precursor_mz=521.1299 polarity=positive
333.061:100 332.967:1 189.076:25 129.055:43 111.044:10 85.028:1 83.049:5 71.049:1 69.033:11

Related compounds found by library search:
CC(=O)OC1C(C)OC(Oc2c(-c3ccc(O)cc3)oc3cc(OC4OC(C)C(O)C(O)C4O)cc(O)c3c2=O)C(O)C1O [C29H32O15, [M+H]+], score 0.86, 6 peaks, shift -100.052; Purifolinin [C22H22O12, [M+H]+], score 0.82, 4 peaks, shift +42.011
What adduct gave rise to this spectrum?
[M+H]+
How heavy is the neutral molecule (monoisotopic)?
520.1217
What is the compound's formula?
C24H24O13
Interpreted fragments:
333.061 C16H13O8+, 189.076 C8H13O5+, 129.055 C6H9O3+
NP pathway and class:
Shikimates and Phenylpropanoids; Flavonoids; Flavonols
Compound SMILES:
COc1c(O)cc(-c2oc3cc(O)cc(O)c3c(=O)c2OC2OC(C)C(OC(C)=O)C(O)C2O)cc1O
Natural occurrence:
Syzygium cumini
Instrument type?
Orbitrap ID-X
CE:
NCE 20
